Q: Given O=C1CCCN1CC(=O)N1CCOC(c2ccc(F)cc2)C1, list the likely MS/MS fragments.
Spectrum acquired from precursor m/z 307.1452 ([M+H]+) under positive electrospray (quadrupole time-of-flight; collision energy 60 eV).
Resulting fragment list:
> 30 % | 70.0660 [C4H8N+], 98.0606 [C5H8NO+]
5–30 % | 69.0340 [C4H5O+]
≤ 5 % | 68.0503 [C4H6N+], 109.0449 [C7H6F+], 115.0545 [C9H7+], 133.0442 [C9H6F+], 148.0546 [C9H7FN+]
CCS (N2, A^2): 173.6
